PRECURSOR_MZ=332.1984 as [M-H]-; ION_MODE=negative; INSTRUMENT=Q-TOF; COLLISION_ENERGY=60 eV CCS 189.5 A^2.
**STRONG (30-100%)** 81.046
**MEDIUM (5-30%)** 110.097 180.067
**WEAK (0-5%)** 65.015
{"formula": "C18H27N3O3", "smiles": "CCC(CC)n1nc(C)cc1C(=O)NC1CC2CCC1(C(=O)O)C2"}
